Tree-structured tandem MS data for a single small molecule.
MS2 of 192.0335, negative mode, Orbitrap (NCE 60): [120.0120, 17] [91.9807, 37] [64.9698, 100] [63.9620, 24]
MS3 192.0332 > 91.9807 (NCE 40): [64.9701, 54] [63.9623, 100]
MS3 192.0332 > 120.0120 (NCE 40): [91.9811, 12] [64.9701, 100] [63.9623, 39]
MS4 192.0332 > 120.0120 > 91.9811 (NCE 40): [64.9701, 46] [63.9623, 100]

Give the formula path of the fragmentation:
C6H10NO4S- -(C5H8O2)-> CH2NO2S-
C6H10NO4S- -(C3H4O2)-> C3H6NO2S- -(C2H4)-> CH2NO2S-
1. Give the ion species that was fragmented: [M-H]-
2. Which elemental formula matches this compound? C6H11NO4S
3. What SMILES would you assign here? O=C(O)CCN1CCCS1(=O)=O
